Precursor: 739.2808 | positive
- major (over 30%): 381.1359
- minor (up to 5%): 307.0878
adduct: [2M+Na]+
formula: C18H22N4O2S
fragments: 381.1359 C18H22N4NaO2S+
groups: amide; imide; urea; thioether; benzene ring; imidazole
smiles: CNC(=O)NC(=O)C(C)Sc1nc2c(n1-c1ccccc1)CCCC2
instrument: Bruker timsTOF Pro 2
collision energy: 20 eV
ccs: 280.4
